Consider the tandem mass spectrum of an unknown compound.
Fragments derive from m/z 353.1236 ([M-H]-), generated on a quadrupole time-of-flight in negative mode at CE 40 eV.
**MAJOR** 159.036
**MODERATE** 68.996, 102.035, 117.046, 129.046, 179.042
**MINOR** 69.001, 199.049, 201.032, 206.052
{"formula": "C16H17F3N4O2", "groups": "urea, benzene ring, pyrazole, trifluoromethyl", "smiles": "C(=O)(NCC1CCCO1)Nc1cnn(-c2ccccc2)c1C(F)(F)F", "name": "1-[(oxolan-2-yl)methyl]-3-[1-phenyl-5-(trifluoromethyl)-1H-pyrazol-4-yl]urea"}
